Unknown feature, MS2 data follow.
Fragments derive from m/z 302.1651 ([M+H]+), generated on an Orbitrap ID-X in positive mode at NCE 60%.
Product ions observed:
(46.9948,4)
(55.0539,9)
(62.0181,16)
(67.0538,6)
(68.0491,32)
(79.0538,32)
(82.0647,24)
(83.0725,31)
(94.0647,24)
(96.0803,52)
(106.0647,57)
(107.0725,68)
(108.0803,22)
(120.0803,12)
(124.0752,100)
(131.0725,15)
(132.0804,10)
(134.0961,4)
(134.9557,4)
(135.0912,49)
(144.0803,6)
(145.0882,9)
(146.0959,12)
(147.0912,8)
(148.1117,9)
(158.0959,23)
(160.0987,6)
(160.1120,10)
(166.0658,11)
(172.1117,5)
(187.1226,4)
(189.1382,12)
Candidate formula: C17H20FN3O. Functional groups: tertiary amine; pyridine; pyrrolidine; aryl fluoride. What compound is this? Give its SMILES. Cc1cccc(CN2CCC(COc3ccc(F)cn3)C2)n1.
